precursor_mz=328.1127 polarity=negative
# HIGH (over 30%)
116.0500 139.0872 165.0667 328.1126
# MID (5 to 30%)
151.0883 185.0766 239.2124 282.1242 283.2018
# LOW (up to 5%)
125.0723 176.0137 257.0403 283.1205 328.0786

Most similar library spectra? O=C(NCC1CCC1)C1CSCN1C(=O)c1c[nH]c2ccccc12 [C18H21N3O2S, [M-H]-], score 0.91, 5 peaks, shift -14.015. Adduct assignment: [M-H]-. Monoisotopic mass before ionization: 329.1198. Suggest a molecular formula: C17H19N3O2S. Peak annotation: 282.1242 C16H16N3O2-, 185.0766 C8H13N2OS-, 165.0667 C8H9N2O2-, 139.0872 C7H11N2O-, 116.0500 C8H6N-. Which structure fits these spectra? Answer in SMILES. O=C(NCC1CC1)C1CSCN1C(=O)c1c[nH]c2ccccc12. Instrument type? Bruker timsTOF Pro 2. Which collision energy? 20/40/60 eV combined. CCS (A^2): 184.1.
